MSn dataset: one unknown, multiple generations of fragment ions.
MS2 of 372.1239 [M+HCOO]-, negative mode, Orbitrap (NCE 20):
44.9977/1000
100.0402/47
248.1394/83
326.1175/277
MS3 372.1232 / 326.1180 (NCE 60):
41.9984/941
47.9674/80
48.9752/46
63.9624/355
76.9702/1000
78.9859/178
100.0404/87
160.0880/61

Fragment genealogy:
C15H22N3O6S-, minus CH2O2 gives C14H20N3O4S-
1. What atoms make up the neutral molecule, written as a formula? C14H21N3O4S
2. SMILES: CN(c1cccc(CNC(=O)NC2(C)COC2)c1)S(C)(=O)=O
3. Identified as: 1-{[3-(N-methylmethanesulfonamido)phenyl]methyl}-3-(3-methyloxetan-3-yl)urea
